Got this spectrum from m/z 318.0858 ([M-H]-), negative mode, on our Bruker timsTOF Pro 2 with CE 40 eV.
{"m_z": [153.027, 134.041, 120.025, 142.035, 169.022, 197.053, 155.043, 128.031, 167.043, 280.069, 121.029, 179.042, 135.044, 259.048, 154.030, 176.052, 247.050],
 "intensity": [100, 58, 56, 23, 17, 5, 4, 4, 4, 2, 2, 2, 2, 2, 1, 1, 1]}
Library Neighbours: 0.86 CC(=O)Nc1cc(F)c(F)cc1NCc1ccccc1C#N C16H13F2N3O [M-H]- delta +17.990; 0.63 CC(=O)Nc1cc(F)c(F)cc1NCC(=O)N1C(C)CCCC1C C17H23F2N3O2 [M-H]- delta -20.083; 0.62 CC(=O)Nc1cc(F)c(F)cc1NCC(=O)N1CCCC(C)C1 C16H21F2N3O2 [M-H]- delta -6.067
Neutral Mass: 319.0932
Candidate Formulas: C16H12F3N3O (-0.5 ppm), C7H19Cl2N7O3 (+1.4 ppm), C10H17ClF3N3O3 (+6.3 ppm), C15H20Cl2FNO (+7.8 ppm); 61 CHNOPSFCl formulas within 10 ppm
Formula: C16H12F3N3O
Fragments: 197.053 C9H7F2N2O-; 169.022 C7H3F2N2O-; 155.043 C7H5F2N2-; 153.027 C7H3F2N2-; 142.035 C6H4F2N2-; 134.041 C8H5FN-; 128.031 C6H4F2N-; 120.025 C7H3FN-
Smiles: N(C(C)=O)c1cc(F)c(F)cc1NCc1cc(F)ccc1C#N
